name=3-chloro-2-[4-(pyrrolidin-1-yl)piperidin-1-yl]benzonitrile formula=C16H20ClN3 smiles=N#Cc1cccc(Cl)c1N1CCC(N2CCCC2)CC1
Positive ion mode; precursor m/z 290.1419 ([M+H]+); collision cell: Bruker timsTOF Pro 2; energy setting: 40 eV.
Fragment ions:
large, above 30% of base peak: 219.069 167.073 165.022 163.006. medium, 5-30%: 184.100 202.043 183.092 191.038 178.032 203.040 169.077 143.073 192.046 140.026 190.038 72.081.
Collision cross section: 159.0
